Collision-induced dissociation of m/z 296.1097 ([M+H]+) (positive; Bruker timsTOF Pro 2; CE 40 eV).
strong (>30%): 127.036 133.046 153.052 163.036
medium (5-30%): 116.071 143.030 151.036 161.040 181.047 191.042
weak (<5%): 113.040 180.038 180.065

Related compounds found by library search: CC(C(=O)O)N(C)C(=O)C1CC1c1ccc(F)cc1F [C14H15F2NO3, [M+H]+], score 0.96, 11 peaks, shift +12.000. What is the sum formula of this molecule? C15H15F2NO3. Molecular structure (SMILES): O=C(O)CN(C(=O)C1CC1c1ccc(F)c(F)c1)C1CC1.
